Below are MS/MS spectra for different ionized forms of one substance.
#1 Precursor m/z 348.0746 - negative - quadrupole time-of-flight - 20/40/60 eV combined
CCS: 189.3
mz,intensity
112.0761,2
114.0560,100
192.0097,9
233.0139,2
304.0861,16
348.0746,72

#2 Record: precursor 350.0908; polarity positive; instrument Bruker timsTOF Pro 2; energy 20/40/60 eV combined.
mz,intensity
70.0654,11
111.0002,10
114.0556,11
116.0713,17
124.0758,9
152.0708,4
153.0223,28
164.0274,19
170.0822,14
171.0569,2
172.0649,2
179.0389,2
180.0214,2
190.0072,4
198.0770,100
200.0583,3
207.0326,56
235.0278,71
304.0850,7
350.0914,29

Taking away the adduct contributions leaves 349.0819 from 348.0746 as [M-H]-; 349.0835 from 350.0908 as [M+H]+.
Chemical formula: C16H16ClN3O4. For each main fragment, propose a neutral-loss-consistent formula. from the [M+H]+ precursor, 235.0278 C11H8ClN2O2+, 207.0326 C10H8ClN2O+, 170.0822 C8H12NO3+, 153.0223 C7H6ClN2+, 116.0713 C5H10NO2+. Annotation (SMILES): O=C(O)C1CCCN1C(=O)CCc1nc(-c2ccc(Cl)cc2)no1.
